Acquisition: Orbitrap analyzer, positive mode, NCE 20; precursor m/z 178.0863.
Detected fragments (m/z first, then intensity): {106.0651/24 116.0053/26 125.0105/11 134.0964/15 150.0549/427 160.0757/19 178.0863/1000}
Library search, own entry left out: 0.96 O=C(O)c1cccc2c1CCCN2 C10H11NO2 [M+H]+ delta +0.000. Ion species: [M+H]+. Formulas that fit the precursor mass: C10H11NO2 (+0.3 ppm). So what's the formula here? C10H11NO2. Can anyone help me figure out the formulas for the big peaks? 150.0549 C8H8NO2+. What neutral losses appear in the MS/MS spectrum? C2H4 (ethylene) to 150.0549. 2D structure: O=C(O)c1ccc2c(c1)CCCN2.
